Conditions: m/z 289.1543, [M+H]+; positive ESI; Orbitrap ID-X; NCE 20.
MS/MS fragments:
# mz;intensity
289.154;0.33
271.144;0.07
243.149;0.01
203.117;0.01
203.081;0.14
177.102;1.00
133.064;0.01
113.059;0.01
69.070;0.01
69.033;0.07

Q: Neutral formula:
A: C16H20N2O3
Q: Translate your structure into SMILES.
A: CC1OCCC1C(=O)Nc1ccc2c(c1)C(=O)N(C)CC2
